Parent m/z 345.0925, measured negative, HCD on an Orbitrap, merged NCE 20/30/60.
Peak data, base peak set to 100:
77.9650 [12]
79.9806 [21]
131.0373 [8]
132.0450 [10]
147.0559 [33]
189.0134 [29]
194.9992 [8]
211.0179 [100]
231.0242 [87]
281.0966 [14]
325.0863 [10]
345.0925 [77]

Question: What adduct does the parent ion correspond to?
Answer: [M-H]-
Question: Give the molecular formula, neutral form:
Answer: C14H19FN2O5S
Question: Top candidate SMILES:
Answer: CC(=O)Nc1cc(S(=O)(=O)NC(C)(C)CCC(=O)O)ccc1F
